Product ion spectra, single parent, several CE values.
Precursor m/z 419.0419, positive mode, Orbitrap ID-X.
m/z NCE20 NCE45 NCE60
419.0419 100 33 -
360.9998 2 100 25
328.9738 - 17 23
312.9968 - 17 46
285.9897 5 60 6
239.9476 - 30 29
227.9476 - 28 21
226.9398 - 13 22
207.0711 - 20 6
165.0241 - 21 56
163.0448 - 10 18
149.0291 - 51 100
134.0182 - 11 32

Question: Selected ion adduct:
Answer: [M+H]+
Question: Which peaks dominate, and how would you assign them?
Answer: 360.9998 C16H14BrN2OS+; 328.9738 C15H10BrN2S+
Question: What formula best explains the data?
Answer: C19H19BrN2O2S
Question: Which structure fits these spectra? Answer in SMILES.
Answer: C(CO)Cn1c(-c2ccc(Br)cc2)csc1=Nc1ccccc1OC
